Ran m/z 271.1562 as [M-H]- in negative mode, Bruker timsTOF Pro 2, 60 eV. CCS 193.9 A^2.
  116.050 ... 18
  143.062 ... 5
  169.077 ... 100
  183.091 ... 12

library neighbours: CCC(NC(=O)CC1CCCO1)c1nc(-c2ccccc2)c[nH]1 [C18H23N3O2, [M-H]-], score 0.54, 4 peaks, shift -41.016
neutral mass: 272.1637
candidate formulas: C15H20N4O (-0.9 ppm), C7H22ClFN8 (-1.9 ppm), C8H17FN10 (+4.8 ppm), C13H25N2O2P (-6.9 ppm); 12 CHNOPSFCl formulas within 10 ppm
formula: C15H20N4O
smiles: CCNC(=O)NC(CC)c1nc(-c2ccccc2)c[nH]1
